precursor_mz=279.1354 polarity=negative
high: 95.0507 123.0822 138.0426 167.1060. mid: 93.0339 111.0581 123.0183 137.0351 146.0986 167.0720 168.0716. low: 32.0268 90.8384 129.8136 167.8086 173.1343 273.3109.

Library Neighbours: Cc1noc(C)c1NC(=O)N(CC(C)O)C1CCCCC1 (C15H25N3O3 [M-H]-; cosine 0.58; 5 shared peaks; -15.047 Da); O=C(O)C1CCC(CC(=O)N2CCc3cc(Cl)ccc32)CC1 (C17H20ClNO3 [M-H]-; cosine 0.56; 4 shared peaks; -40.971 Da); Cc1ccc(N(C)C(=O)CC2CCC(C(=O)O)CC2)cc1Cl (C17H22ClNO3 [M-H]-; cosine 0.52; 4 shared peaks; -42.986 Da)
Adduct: [M-H]-
Formula: C14H20N2O4
Fragments: 138.0426 C6H6N2O2-, 123.0822 C8H11O-, 95.0507 C6H7O-
Smiles: Cc1noc(C)c1NC(=O)CC1CCC(C(=O)O)CC1
Instrument: Bruker timsTOF Pro 2
Collision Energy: 40 eV
Ccs: 174.9
